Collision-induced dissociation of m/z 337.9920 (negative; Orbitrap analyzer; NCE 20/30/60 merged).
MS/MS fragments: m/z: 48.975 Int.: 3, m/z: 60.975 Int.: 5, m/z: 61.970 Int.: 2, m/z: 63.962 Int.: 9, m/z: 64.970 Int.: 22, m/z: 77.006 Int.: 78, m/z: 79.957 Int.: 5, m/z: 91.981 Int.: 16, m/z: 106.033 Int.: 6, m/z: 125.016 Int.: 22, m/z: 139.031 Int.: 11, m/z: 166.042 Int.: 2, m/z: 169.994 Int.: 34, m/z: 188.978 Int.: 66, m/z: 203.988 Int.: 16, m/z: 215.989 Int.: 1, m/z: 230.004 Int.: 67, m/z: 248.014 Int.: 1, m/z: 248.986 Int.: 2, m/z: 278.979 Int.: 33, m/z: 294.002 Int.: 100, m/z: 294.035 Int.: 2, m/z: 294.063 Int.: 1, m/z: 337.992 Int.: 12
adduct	[M-H]-
formula	C11H14ClNO5S2
smiles	Cc1c(C(=O)O)cc(Cl)cc1S(=O)(=O)NCC[S+](C)[O-]
